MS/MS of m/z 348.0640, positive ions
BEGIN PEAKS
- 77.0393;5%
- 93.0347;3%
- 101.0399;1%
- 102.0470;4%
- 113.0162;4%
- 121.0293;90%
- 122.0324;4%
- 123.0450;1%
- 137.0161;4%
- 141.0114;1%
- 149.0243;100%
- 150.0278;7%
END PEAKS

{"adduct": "[M+H]+", "neutral_mass": "347.0561", "candidate_formulas": "C8H16ClFN5O5P (+1.6 ppm), C17H14ClNO5 (+1.9 ppm), C18H9N3O5 (+7.2 ppm); 105 CHNOPSFCl formulas within 10 ppm", "formula": "C17H14ClNO5", "fragments": "149.0243 C8H5O3+; 121.0293 C7H5O2+; 113.0162 C6H6Cl+; 102.0470 C8H6+; 77.0393 C6H5+", "smiles": "O=C(O)CC(NC(=O)c1ccc2c(c1)OCO2)c1cccc(Cl)c1", "instrument": "Bruker timsTOF Pro 2", "collision_energy": "60 eV", "ccs": "180.7"}
